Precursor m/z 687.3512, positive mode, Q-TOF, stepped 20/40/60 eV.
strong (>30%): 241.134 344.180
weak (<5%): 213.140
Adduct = [2M+H]+
Neutral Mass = 343.1718
Formula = C19H25N3OS
Fragments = 344.180 C19H26N3OS+, 241.134 C15H17N2O+
Smiles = Cc1ccc(C(=O)N2CCSCC2)cc1NC1CCCC(C#N)C1
Name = 3-{[2-methyl-5-(thiomorpholine-4-carbonyl)phenyl]amino}cyclohexane-1-carbonitrile
